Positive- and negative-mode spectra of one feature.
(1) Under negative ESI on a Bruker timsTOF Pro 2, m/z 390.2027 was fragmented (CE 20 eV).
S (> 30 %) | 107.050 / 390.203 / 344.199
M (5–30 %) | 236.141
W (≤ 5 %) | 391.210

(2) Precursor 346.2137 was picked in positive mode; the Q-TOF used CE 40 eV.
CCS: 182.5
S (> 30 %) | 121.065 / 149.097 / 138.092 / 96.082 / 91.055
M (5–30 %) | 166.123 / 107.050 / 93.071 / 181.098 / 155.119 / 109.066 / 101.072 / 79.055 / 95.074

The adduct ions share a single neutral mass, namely 345.2045 from 390.2027 as [M+HCOO]-; 345.2064 from 346.2137 as [M+H]+.
Composition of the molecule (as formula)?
C19H27N3O3
Which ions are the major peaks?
from the [M+H]+ precursor, 149.097 C10H13O+, 138.092 C8H12NO+, 121.065 C8H9O+, 96.082 C6H10N+, 91.055 C7H7+
Proposed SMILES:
o1nc(C)c(CC(C)NC(=O)NC(C)COc2ccc(C)cc2)c1C
